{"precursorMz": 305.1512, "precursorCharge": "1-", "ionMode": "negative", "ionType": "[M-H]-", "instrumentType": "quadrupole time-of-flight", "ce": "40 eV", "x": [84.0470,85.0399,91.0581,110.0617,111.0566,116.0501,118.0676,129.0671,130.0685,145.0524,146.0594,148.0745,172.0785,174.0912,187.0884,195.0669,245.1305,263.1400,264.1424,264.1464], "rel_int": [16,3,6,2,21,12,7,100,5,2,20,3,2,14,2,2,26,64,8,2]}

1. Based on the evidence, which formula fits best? C16H22N2O4
2. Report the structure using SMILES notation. COCc1ccccc1CNC(=O)C1CC(O)CN1C(C)=O
3. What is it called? (2R,4R)-1-acetyl-4-hydroxy-N-{[2-(methoxymethyl)phenyl]methyl}pyrrolidine-2-carboxamide
